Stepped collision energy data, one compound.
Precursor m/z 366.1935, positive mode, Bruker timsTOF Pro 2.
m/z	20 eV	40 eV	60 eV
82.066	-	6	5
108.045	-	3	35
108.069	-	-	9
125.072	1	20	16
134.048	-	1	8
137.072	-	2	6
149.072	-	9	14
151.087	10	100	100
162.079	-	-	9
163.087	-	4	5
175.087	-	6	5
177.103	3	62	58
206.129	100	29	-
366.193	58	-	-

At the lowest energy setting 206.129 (C11H16N3O+) is the base peak; at the highest, 151.087 (C8H11N2O+) is.
Q: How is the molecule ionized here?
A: [M+H]+
Q: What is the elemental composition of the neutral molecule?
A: C20H23N5O2
Q: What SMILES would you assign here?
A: c1(-c2noc(CCN3CCN(c4cc(OC)ccn4)CC3)n2)ccccc1
